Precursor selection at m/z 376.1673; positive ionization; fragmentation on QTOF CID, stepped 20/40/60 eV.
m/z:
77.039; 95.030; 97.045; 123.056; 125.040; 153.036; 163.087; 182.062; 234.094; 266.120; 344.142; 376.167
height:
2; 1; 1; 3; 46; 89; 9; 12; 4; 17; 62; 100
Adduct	[M+H]+
Neutral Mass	375.1594
Precursor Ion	C19H23FN3O4+
Fragments	344.142 C18H19FN3O3+, 266.120 C14H17FNO3+, 234.094 C13H13FNO2+, 182.062 C9H9FNO2+, 153.036 C8H6FO2+, 125.040 C7H6FO+
Neutral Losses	CH4O (methanol) to 344.142
Diagnostic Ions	77.039 = phenyl
Formula	C19H22FN3O4
Rdbe	10
Groups	carboxylic acid, methoxy, tertiary amine, benzene ring, piperidine, aryl fluoride
Smiles	COC1(c2nc(C3CC3)no2)CCN(Cc2ccc(C(=O)O)cc2F)CC1
